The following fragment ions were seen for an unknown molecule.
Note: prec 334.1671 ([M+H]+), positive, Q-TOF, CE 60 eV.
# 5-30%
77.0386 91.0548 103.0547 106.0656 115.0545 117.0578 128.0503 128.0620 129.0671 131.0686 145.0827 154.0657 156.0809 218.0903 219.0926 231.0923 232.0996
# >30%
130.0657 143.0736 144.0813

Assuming [M+H]+, subtracting the adduct gives 334.1671 - 1.0073 = 333.1598 Da for the neutral.
36 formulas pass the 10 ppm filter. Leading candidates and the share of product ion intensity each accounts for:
C16H20FN5O2 -0.8 ppm, 89%
C17H24N3O2P -2.4 ppm, 89%
C19H19N5O +2.6 ppm, 88%
Tied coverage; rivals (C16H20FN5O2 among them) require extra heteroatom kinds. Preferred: C19H19N5O, +2.6 ppm, RDBE 13.
My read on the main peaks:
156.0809 C11H10N+, loss of C8H10N4O
144.0813 C10H10N+, loss of C9H10N4O
143.0736 C10H9N+, loss of C9H11N4O
130.0657 C9H8N+, loss of C10H12N4O; indolylmethyl (quinolinium)
128.0620 C10H8+, loss of C9H12N5O
128.0503 C9H6N+, loss of C10H14N4O
117.0578 C8H7N+, loss of C11H13N4O
115.0545 C9H7+, loss of C10H13N5O
77.0386 C6H5+, loss of C13H15N5O; phenyl
For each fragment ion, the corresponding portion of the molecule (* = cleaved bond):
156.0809 *CCCc1c[nH]c2ccccc12
144.0813 *CCc1c[nH]c2ccccc12
143.0736 *CCc1c[nH]c2ccccc12
130.0657 *Cc1c[nH]c2ccccc12
Solution: 2-(1H-1,2,3-benzotriazol-1-yl)-N-[3-(1H-indol-3-yl)propyl]acetamide (C19H19N5O), SMILES n1(CC(=O)NCCCc2c[nH]c3ccccc23)nnc2ccccc21.
